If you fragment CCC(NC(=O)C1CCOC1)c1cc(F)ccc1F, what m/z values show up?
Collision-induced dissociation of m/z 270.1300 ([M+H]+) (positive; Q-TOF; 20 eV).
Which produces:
71.050:5 99.045:58 116.071:62 127.036:100 155.067:75 172.094:5 270.130:13
CCS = 159.5
